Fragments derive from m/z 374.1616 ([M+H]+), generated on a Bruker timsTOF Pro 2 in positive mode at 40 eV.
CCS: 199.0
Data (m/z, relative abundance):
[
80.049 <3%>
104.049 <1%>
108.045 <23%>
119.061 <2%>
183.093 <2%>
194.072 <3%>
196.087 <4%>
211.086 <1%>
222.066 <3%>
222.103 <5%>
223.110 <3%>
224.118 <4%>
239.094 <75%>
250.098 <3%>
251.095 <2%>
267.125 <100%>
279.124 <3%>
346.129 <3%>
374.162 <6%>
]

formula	C21H19N5O2
name	1-ethyl-N-[(6-hydroxypyridin-3-yl)methyl]-6-phenyl-1H-pyrazolo[3,4-b]pyridine-4-carboxamide
smiles	CCn1ncc2c(C(=O)NCc3ccc(O)nc3)cc(-c3ccccc3)nc21
